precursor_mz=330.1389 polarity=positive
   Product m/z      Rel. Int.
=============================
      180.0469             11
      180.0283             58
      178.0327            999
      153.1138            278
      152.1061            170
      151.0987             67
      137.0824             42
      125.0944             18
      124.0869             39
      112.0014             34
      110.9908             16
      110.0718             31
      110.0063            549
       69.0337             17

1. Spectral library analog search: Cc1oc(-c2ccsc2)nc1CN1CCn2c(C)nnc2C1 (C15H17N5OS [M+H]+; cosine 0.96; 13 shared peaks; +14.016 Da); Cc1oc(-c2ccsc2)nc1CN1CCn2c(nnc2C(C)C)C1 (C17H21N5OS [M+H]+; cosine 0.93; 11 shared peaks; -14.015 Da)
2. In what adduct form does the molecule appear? [M+H]+
3. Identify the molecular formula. C16H19N5OS
4. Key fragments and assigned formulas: 178.0327 C9H8NOS+, 153.1138 C7H13N4+, 151.0987 C7H11N4+
5. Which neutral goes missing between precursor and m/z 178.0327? C7H12N4
6. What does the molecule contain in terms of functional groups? tertiary amine, thiophene
7. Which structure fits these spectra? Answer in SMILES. C(C)c1nnc2n1CCN(Cc1nc(-c3ccsc3)oc1C)C2
8. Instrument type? Bruker timsTOF Pro 2
9. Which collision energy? 40 eV
10. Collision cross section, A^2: 171.0
